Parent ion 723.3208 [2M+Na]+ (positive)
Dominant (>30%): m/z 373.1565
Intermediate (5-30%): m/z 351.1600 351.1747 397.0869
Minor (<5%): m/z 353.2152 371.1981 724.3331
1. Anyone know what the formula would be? C18H26N2O3S
2. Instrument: Bruker timsTOF Pro 2
3. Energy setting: 20 eV
4. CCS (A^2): 262.7
